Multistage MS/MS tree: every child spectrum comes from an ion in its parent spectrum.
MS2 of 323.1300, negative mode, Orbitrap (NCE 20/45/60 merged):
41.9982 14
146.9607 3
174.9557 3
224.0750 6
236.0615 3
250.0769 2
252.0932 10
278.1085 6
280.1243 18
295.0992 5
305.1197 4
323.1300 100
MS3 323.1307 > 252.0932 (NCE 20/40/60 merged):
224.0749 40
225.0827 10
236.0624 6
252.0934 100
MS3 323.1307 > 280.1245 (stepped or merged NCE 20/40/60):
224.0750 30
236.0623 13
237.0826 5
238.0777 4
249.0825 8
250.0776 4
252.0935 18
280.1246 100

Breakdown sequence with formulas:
C18H16FN4O- -(C3H5NO)-> C15H11FN3-
C18H16FN4O- -(CHNO)-> C17H15FN3-
Q: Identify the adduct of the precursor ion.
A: [M-H]-
Q: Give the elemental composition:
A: C18H17FN4O
Q: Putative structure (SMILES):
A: NC(=O)c1cccc2[nH]c(-c3ccc(C4CCCN4)cc3F)nc12
